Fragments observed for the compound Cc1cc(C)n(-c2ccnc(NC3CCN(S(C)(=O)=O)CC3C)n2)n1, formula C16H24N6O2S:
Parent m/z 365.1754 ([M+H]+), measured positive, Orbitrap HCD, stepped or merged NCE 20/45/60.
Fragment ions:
strong (>30%): 365.175 [C16H25N6O2S+] 98.096 [C6H12N+] 96.081 [C6H10N+] 69.070 [C5H9+] 190.109 [C9H12N5+]
medium (5-30%): 176.074 [C7H14NO2S+] 97.076 [C5H9N2+] 97.089 [C6H11N+] 108.011 [C2H6NO2S+] 82.065 [C5H8N+] 68.049 [C4H6N+] 81.000 [CH5O2S+]
weak (<5%): 41.039 [C3H5+] 94.040 [C4H4N3+] 56.049 [C3H6N+] 79.054 [C6H7+]
